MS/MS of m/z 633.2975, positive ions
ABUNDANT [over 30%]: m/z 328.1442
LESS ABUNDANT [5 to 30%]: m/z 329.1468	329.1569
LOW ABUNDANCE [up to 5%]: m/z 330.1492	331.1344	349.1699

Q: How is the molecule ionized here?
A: [2M+Na]+
Q: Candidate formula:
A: C16H20FN3O2
Q: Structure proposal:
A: c12ccc(F)cc1nc(NC(=O)C1(CCOC)CC1)n2CC
Q: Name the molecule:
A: N-(1-ethyl-5-fluoro-1H-1,3-benzodiazol-2-yl)-1-(2-methoxyethyl)cyclopropane-1-carboxamide
Q: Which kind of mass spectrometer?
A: Bruker timsTOF Pro 2
Q: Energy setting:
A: 60 eV
Q: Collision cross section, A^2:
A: 239.6
